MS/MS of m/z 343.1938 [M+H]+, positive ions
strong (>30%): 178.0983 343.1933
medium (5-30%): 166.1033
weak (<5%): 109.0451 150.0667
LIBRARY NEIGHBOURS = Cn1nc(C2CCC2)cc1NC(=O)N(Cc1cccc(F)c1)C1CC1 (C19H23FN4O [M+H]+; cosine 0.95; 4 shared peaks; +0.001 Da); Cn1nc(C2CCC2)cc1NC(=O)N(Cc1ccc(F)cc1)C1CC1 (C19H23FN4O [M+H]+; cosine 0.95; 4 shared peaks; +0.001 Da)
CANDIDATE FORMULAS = C13H31ClN4O2S (+2.6 ppm), C19H23FN4O (+2.7 ppm), C12H28FN4O4P (+9.7 ppm); 41 CHNOPSFCl formulas within 10 ppm
FORMULA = C19H23FN4O
FRAGMENTS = 178.0983 C9H12N3O+, 166.1033 C10H13FN+, 150.0667 C7H8N3O+
RDBE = 10
SMILES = c1(C2CCC2)cc(NC(=O)N(Cc2ccccc2F)C2CC2)n(C)n1
INSTRUMENT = Bruker timsTOF Pro 2
COLLISION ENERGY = 20 eV
CCS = 187.5
